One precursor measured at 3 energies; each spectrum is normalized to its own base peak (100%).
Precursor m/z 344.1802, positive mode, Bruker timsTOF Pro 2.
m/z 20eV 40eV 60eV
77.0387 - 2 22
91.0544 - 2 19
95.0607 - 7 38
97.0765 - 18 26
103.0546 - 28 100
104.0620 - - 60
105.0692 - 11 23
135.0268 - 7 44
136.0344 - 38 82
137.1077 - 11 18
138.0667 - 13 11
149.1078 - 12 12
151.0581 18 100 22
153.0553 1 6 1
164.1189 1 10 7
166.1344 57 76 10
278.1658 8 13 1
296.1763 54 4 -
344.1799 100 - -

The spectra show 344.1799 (C19H26N3OS+) as the strongest signal at low energy, with 103.0546 (C8H7+) taking its place at high energy.
1. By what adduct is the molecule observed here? [M+H]+
2. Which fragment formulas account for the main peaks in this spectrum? 296.1763 C18H22N3O+; 278.1658 C18H20N3+; 166.1344 C9H16N3+; 151.0581 C9H11S+; 149.1078 C9H13N2+; 137.1077 C8H13N2+; 136.0344 C8H8S+; 135.0268 C8H7S+
3. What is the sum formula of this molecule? C19H25N3OS
4. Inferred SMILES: CSCC(C(=O)N1CCCC(c2cc(C)[nH]n2)C1)c1ccccc1
5. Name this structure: 1-[3-(5-methyl-1H-pyrazol-3-yl)piperidin-1-yl]-3-(methylsulfanyl)-2-phenylpropan-1-one
